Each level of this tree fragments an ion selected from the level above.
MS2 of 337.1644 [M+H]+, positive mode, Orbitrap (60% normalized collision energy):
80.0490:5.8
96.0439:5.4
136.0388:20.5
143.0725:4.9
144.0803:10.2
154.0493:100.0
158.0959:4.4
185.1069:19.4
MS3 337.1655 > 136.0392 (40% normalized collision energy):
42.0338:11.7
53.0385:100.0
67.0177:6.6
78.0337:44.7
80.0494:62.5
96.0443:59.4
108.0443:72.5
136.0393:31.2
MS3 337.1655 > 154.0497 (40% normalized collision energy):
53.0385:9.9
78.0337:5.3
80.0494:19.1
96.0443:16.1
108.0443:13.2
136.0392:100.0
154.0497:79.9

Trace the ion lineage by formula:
C19H21N4O2+ -(C12H15N3)-> C7H6NO2+
Question: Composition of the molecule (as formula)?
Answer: C19H20N4O2
Question: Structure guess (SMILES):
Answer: Cn1cc(-c2ccc(CCNC(=O)c3cccn(C)c3=O)cc2)cn1
